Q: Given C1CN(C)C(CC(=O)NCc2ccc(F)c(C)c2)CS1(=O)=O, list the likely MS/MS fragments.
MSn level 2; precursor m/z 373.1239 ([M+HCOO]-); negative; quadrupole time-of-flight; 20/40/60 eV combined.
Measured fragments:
63.963 10 O2S-
78.986 7 CH3O2S-
119.016 8 C4H7O2S-
131.015 3
131.017 4 C5H7O2S-
162.059 71 C6H12NO2S-
327.118 100 C15H20FN2O3S-
Ion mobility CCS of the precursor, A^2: 185.2
